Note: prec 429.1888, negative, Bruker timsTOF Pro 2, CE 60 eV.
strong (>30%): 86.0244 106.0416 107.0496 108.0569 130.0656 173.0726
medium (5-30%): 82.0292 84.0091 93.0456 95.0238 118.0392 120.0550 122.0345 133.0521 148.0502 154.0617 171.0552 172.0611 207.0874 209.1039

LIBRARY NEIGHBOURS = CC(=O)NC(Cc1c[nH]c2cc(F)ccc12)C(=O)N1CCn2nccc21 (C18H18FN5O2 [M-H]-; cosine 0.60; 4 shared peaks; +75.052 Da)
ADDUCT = [M+HCOO]-
NEUTRAL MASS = 384.1910
FORMULA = C19H24N6O3
FRAGMENTS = 209.1039 C9H13N4O2-; 173.0726 C10H9N2O-; 108.0569 C5H6N3-; 106.0416 C5H4N3-; 86.0244 C3H4NO2-
GROUPS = amide, alcohol, benzene ring, pyrazole
SMILES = c1cc(-c2nnc(C(C)Nc3cnn(CC(=O)NCCO)c3)o2)cc(C)c1C
